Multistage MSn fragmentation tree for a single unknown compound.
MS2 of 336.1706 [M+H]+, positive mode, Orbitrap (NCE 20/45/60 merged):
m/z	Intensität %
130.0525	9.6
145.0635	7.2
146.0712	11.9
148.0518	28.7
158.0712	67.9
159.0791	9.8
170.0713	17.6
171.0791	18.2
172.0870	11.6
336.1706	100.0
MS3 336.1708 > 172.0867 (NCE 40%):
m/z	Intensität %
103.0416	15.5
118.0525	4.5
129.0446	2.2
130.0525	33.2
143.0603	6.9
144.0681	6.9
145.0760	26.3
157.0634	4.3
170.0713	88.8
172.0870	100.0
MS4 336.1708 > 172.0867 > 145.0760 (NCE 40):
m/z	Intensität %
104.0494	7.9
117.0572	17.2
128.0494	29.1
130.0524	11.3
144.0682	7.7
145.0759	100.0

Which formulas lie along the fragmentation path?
C20H22N3O2+ -(C10H12O2)-> C10H10N3+ -(CHN)-> C9H9N2+
Question: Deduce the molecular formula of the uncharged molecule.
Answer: C20H21N3O2
Question: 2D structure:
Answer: COc1cccc(C2CCN(c3ncnc4ccccc34)C2)c1OC
